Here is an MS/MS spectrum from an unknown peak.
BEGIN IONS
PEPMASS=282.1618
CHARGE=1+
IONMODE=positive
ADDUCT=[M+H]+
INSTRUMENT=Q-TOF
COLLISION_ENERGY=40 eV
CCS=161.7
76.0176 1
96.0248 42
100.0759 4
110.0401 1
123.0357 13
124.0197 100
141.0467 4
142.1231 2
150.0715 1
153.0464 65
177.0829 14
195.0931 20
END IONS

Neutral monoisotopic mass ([M+H]+): 282.1618 - 1.0073 = 281.1545 Da
Considering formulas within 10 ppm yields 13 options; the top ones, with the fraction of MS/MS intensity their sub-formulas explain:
C14H20FN3O2 +2.0 ppm, 100%
C17H19N3O +6.1 ppm, 73%
C9H23N5O3S +8.4 ppm, 60%
The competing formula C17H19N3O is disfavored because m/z 96.0248, explained by C14H20FN3O2 as C5H3FN+, is not a subformula ion of it.
Fragment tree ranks C14H20FN3O2 first (+2.0 ppm, RDBE 6).
Interpreting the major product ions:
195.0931 C10H12FN2O+, loss of morpholine (C4H9NO)
177.0829 C10H10FN2+, loss of C4H11NO2
153.0464 C7H6FN2O+, loss of C7H15NO
124.0197 C6H3FNO+, loss of C8H18N2O
96.0248 C5H3FN+, loss of C9H18N2O2
Interpreted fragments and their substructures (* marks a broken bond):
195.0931 *CC(C)CNC(=O)c1ccc(F)cn1
153.0464 *CNC(=O)c1ccc(F)cn1
124.0197 *C(=O)c1ccc(F)cn1
96.0248 *c1ccc(F)cn1
Which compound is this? 5-fluoro-N-[2-methyl-3-(morpholin-4-yl)propyl]pyridine-2-carboxamide, C14H20FN3O2, SMILES c1(F)ccc(C(=O)NCC(C)CN2CCOCC2)nc1.
Record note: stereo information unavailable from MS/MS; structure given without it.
